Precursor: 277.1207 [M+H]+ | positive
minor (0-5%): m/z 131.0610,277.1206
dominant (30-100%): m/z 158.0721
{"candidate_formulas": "C12H21O5P (+2.8 ppm), C15H12N6 (+3.9 ppm), C11H17F5O2 (-5.2 ppm), C14H19F3S (-9.2 ppm); 27 CHNOPSFCl formulas within 10 ppm", "formula": "C15H12N6", "precursor_ion": "C15H13N6+", "fragments": "158.0721 C9H8N3+", "smiles": "N#Cc1ccc(NCc2cccnc2-n2cccn2)nc1", "instrument": "Bruker timsTOF Pro 2", "collision_energy": "20 eV"}
